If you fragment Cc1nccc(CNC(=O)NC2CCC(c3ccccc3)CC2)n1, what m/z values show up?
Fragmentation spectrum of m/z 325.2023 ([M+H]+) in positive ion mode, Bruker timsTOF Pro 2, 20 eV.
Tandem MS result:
124.087 | 100
150.067 | 45
176.144 | 6
325.203 | 14
Ion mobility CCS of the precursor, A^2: 191.1
